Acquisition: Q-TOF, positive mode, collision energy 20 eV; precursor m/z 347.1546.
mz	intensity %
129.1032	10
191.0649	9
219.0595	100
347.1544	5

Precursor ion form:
[M+H]+
Give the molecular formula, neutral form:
C17H22N4O2S
Structure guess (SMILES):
Cc1nc(SCC(=O)N2CCCC(C(N)=O)C2)c(C#N)c(C)c1C
